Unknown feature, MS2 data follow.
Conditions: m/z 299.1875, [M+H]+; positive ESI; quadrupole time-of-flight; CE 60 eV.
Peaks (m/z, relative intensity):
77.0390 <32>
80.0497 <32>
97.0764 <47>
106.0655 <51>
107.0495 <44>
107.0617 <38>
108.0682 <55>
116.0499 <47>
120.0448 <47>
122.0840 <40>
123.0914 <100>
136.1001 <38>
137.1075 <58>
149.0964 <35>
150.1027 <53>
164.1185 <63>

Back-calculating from [M+H]+, 299.1875 - 1.0073 yields a neutral mass of 298.1802 Da.
Note: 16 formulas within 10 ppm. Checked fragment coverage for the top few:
C14H23FN4O2 -0.9 ppm, 94%
C15H27N2O2P -2.7 ppm, 94%
C17H22N4O +2.9 ppm, 100%
C14H26N4OS -8.4 ppm, 94%
Selected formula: C17H22N4O (error +2.9 ppm, RDBE 9).
Formulas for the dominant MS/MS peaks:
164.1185 C9H14N3+, loss of C8H9NO
150.1027 C8H12N3+, loss of C9H11NO
137.1075 C8H13N2+, loss of C9H10N2O
123.0914 C7H11N2+, loss of C10H12N2O
120.0448 C7H6NO+, loss of C10H17N3
108.0682 C6H8N2+, loss of C11H15N2O
106.0655 C7H8N+, loss of C10H15N3O
Cleaved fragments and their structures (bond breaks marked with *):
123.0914 *c1cc(CC)nc(C)n1
Hit: 4-[4-(6-ethyl-2-methylpyrimidin-4-yl)piperazin-1-yl]phenol, C17H22N4O, CCc1cc(N2CCN(c3ccc(O)cc3)CC2)nc(C)n1
